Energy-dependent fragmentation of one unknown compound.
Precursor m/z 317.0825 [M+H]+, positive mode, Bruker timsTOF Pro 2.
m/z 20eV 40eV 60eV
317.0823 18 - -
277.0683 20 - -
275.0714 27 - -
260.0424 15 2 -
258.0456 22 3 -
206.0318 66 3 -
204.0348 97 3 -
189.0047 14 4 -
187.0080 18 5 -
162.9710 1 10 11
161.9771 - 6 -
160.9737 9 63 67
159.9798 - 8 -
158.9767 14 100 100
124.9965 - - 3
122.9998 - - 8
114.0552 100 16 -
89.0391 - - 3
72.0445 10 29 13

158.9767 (C7H5Cl2+) becomes the base peak at high energy, while 114.0552 (C5H8NO2+) holds that role at low energy.
Formula: C14H18Cl2N2O2
Smiles: CC(=O)NCCC(=O)NCC(C)c1c(Cl)cccc1Cl
